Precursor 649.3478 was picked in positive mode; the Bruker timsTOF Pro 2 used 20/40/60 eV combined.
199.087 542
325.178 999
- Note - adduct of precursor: [2M+H]+
- Determine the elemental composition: C17H20N6O
- Structure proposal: Cc1cc(C)n(-c2ccc(C(=O)NCc3nnc(C)n3C)cc2)n1
